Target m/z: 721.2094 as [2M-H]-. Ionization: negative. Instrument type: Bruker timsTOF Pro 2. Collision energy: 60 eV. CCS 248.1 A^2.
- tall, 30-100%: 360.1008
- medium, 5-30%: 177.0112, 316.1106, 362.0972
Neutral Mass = 361.1081
Precursor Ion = C38H39Cl2N2O8-
Fragments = 360.1008 C19H19ClNO4-; 316.1106 C18H19ClNO2-; 177.0112 C10H6ClO-
Formula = C19H20ClNO4
Rdbe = 10
Groups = carboxylic acid, amide, benzene ring, piperidine, furan, aryl chloride
Smiles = C1CCN(C(=O)c2ccc(-c3ccccc3Cl)o2)CC1CCC(=O)O
